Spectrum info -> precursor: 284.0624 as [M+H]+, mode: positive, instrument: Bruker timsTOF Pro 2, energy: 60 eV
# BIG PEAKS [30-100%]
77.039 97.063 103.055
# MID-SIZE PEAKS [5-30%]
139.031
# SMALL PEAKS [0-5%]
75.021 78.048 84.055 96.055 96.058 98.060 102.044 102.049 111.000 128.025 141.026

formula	C12H14ClN3OS
smiles	CC(c1ccc(Cl)cc1)S(=O)Cc1nncn1C
